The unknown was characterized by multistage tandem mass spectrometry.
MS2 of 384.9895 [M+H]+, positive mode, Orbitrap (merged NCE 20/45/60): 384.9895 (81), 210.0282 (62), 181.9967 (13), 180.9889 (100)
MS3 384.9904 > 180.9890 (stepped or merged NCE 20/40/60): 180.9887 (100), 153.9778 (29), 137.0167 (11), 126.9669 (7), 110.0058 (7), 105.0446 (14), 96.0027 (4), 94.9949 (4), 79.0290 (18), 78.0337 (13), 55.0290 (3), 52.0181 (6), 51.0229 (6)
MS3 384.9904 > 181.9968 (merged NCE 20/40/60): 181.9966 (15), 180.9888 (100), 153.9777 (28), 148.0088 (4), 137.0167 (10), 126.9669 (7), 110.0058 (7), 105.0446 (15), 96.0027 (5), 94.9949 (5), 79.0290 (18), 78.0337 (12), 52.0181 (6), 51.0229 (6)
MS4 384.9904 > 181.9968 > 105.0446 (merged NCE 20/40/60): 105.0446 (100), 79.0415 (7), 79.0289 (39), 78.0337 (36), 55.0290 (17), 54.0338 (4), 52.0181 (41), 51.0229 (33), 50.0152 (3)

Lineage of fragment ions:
C15H14ClN2O2S3+ -(C8H9ClO2S)-> C7H5N2S2+
C15H14ClN2O2S3+ -(C8H8ClO2S)-> C7H6N2S2+
FORMULA: C15H13ClN2O2S3
SMILES: CCSc1nc2ccc(NS(=O)(=O)c3ccccc3Cl)cc2s1
NAME: 2-CHLORO-N-[2-(ETHYLSULFANYL)-1,3-BENZOTHIAZOL-6-YL]BENZENE-1-SULFONAMIDE
